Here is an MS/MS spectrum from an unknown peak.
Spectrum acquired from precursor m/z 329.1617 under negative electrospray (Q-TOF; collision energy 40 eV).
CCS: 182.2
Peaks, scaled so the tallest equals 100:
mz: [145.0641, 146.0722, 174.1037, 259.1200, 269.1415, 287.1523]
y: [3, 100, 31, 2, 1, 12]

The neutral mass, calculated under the [M-H]- assumption, is 329.1617 + 1.0073 = 330.1690 Da.
The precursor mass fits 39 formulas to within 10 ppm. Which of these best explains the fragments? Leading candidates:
C17H22N4O3 -0.6 ppm, 100%
C12H23ClN8O +1.9 ppm, 100%
C13H18N10O +7.5 ppm, 100%
Explained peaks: C17H22N4O3 ties C13H18N10O. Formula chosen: C17H22N4O3 (-0.6 ppm, RDBE 9).
Breaking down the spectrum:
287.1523 C15H19N4O2-, loss of ketene (C2H2O)
174.1037 C10H12N3-, loss of C7H9NO3
146.0722 C8H8N3-, loss of C9H13NO3
Fragment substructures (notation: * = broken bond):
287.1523 *N1CC(O)CC1C(=O)Nc1nc2cc(C)ccc2n1CC
174.1037 *Nc1nc2cc(C)ccc2n1CC
146.0722 *Nc1nc2cc(C)ccc2n1*
Identification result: (2R,4R)-1-acetyl-N-(1-ethyl-5-methyl-1H-1,3-benzodiazol-2-yl)-4-hydroxypyrrolidine-2-carboxamide (C17H22N4O3) with SMILES CCn1c(NC(=O)C2CC(O)CN2C(C)=O)nc2cc(C)ccc21.
